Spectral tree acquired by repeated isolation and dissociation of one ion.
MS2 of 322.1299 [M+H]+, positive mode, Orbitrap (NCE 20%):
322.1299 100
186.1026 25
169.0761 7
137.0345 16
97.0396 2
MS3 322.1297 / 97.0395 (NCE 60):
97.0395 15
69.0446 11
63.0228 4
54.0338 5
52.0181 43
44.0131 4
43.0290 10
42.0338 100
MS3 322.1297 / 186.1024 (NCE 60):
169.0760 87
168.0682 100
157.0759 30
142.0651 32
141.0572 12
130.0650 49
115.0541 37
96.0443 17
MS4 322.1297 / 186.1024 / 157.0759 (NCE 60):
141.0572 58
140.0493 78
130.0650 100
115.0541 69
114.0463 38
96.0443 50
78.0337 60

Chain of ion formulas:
C17H16N5O2+, minus C13H11N3O gives C4H5N2O+
C17H16N5O2+, minus C6H4N2O2 gives C11H12N3+, minus CH3N gives C10H9N2+
State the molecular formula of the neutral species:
C17H15N5O2
Structure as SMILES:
O=C(Cn1ncccc1=O)NCc1cccnc1-c1cccnc1
